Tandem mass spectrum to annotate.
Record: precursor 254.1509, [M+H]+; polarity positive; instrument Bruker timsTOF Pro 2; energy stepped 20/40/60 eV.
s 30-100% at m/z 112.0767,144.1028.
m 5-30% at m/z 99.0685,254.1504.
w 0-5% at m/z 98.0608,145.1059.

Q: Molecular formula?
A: C12H19N3O3
Q: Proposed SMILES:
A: COCC1CN(Cc2noc(C3CC3)n2)CCO1
